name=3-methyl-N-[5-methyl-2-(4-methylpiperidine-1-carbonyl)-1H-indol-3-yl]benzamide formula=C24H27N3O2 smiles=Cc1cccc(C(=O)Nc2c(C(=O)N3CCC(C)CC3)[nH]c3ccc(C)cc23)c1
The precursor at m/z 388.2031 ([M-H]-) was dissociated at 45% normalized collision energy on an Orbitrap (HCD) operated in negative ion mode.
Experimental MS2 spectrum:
strong (>30%): 289.096 [C18H13N2O2-]
medium (5-30%): 116.050 [C8H6N-] 261.102 [C17H13N2O-] 262.109 [C17H14N2O-]
weak (<5%): 170.047 [C10H6N2O-] 171.055 [C10H7N2O-] 245.107 [C17H13N2-] 260.094 [C17H12N2O-] 388.201 [C24H26N3O2-]
